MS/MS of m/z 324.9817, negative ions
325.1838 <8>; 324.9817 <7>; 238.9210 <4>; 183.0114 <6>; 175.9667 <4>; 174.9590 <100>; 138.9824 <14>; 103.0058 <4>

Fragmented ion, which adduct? [M-H]-
Monoisotopic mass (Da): 325.9895
Give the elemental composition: C10H12Cl2N2O4S
Give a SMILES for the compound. O=S(=O)(Nc1cc(O)c(Cl)cc1Cl)N1CCOCC1
Instrument: Orbitrap ID-X
Energy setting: NCE 45
